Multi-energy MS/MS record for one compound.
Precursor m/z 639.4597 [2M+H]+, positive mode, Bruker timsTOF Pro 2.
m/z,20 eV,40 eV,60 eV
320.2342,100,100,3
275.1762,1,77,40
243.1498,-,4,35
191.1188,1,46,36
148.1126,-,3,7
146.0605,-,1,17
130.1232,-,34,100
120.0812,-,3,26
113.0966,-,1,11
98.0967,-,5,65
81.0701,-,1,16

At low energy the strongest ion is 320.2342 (C18H30N3O2+), but at high energy 130.1232 (C7H16NO+) outgrows it.
Question: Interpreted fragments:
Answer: 320.2342 C18H30N3O2+; 275.1762 C16H23N2O2+; 243.1498 C15H19N2O+; 191.1188 C11H15N2O+; 146.0605 C9H8NO+; 130.1232 C7H16NO+; 120.0812 C8H10N+; 113.0966 C7H13O+
Question: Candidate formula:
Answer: C18H29N3O2
Question: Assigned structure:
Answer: COC1CCCCC1NC(=O)NCc1ccc(CN(C)C)cc1
